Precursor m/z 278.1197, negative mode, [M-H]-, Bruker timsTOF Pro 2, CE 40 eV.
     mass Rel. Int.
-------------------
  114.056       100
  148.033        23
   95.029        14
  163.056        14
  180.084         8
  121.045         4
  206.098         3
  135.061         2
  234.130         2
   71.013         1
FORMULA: C15H18FNO3
SMILES: CC(CC(=O)NC1CC(C(=O)O)C1)c1ccc(F)cc1
